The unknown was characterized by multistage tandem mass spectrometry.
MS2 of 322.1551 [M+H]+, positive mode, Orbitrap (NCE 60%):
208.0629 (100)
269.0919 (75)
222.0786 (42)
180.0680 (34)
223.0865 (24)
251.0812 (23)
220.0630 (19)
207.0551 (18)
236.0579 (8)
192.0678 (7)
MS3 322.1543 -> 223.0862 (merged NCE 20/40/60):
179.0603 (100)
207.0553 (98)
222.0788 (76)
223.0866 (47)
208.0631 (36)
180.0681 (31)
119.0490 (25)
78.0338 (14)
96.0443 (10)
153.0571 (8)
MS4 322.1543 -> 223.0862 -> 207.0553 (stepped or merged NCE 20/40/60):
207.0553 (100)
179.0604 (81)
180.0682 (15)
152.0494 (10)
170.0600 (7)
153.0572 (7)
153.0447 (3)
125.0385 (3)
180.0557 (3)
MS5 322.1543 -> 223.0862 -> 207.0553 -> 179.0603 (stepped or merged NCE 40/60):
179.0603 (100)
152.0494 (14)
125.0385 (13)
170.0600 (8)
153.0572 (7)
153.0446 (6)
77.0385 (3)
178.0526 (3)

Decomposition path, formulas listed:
C19H20N3O2+ -(C5H9NO)-> C14H11N2O+ -(CH4)-> C13H7N2O+ -(CO)-> C12H7N2+
{"formula": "C19H19N3O2", "smiles": "COc1ccc(-c2c(C(=O)N3CCCC3)nc3ccccn23)cc1", "name": "1-[3-(4-METHOXYPHENYL)IMIDAZO[1,2-A]PYRIDINE-2-CARBONYL]PYRROLIDINE"}
